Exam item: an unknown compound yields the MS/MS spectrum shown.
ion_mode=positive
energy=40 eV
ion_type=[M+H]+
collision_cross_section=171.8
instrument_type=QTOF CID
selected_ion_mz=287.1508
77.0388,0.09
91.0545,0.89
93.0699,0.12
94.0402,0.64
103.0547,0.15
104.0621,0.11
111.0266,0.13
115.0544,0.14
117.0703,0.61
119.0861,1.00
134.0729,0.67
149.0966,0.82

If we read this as [M+H]+, the neutral should be 287.1508 - 1.0073 = 286.1435 Da.
Formula: C15H18N4O2, +1.9 ppm, RDBE 9 (one of 23 candidates at 10 ppm).
MS2 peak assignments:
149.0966 C10H13O+, loss of C5H6N4O
134.0729 C7H8N3+, loss of C8H11NO2
119.0861 C9H11+, loss of C6H8N4O2
117.0703 C9H9+, loss of C6H10N4O2
115.0544 C9H7+, loss of C6H12N4O2
103.0547 C8H7+, loss of C7H12N4O2
94.0402 C4H4N3+, loss of C11H15NO2
93.0699 C7H9+, loss of C8H10N4O2
91.0545 C7H7+, loss of C8H12N4O2; benzyl/tropylium
These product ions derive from COc1ccc(C)cc1CCNC(=O)c1nccnc1N, molecular formula C15H18N4O2.
